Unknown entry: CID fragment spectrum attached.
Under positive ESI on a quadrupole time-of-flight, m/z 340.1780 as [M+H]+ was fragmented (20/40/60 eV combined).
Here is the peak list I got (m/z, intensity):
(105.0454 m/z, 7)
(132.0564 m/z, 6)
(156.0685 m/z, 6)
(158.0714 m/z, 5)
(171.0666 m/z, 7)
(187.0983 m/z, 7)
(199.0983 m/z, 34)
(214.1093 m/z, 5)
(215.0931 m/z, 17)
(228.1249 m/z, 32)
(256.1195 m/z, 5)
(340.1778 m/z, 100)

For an [M+H]+ ion, the uncharged species has mass 340.1780 - 1.0073 = 339.1707 Da.
10 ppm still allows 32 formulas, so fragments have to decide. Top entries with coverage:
C16H26N3O3P -1.3 ppm, 100%
C17H26ClN3O2 -1.9 ppm, 86%
C18H21N5O2 +3.5 ppm, 100%
C13H19F2N9 -7.1 ppm, 96%
C17H25NO6 +7.5 ppm, 90%
Result: C18H21N5O2 (+3.5 ppm, RDBE 11). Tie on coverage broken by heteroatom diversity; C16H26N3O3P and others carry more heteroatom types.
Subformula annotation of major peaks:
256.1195 C13H14N5O+, loss of C5H8O
228.1249 C12H14N5+, loss of C6H8O2
214.1093 C11H12N5+, loss of C7H10O2
158.0714 C9H8N3+, loss of C9H14N2O2
156.0685 C10H8N2+, loss of C8H14N3O2
132.0564 C7H6N3+, loss of C11H16N2O2
105.0454 C6H5N2+, loss of C12H17N3O2
Fragment-to-structure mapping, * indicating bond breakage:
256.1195 *Cc1nc(-c2ccc(-n3nc(C)cc3C)nc2)no1
Record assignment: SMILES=Cc1cc(C)n(-c2ccc(-c3noc(CC4(O)CCCC4)n3)cn2)n1; formula=C18H21N5O2
